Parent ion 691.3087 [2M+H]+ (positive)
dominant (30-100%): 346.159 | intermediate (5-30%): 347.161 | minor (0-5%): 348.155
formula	C18H23N3O2S
instrument	Bruker timsTOF Pro 2
collision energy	20 eV
ccs	277.0
